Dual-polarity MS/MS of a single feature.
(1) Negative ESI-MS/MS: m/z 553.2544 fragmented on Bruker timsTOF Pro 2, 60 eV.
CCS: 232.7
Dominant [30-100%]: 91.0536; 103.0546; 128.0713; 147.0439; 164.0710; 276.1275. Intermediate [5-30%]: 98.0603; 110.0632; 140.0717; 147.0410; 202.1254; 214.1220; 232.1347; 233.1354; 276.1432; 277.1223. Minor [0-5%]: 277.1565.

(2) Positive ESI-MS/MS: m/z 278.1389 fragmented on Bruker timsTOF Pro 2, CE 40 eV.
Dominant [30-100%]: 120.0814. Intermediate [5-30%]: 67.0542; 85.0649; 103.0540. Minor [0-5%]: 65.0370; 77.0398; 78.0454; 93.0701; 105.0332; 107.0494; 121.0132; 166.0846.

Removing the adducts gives 277.1308 from 553.2544 as [2M-H]-, 277.1316 from 278.1389 as [M+H]+.
What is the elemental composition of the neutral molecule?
C15H19NO4
Exercise: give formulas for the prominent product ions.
from the [M+H]+ precursor, 120.0814 C8H10N+, 103.0540 C8H7+, 85.0649 C5H9O+, 67.0542 C5H7+
Elucidated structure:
O=C(NC(Cc1ccccc1)C(=O)O)C1CCOCC1
